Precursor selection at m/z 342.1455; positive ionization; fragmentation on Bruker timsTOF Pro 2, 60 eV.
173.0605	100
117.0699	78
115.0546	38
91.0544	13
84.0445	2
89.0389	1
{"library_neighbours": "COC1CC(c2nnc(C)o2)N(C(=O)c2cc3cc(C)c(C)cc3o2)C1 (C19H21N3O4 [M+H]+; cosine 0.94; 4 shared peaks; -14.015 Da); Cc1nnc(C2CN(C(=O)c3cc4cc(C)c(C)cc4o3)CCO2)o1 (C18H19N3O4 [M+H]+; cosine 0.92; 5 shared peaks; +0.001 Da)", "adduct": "[M+H]+", "formula": "C18H19N3O4", "precursor_ion": "C18H20N3O4+", "name": "4-(5,6-dimethyl-1-benzofuran-2-carbonyl)-3-(5-methyl-1,3,4-oxadiazol-2-yl)morpholine", "smiles": "Cc1nnc(C2COCCN2C(=O)c2cc3cc(C)c(C)cc3o2)o1"}
